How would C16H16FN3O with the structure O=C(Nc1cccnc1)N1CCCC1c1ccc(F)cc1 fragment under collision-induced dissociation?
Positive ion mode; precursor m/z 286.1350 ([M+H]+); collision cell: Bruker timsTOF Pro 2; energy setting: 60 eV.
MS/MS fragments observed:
30-100% at m/z 109.0456, 121.0405.
5-30% at m/z 78.0341, 93.0453, 94.0294.
0-5% at m/z 66.0342, 83.0296, 128.0626, 129.0700, 133.0457, 134.0534, 147.0607, 149.0767.
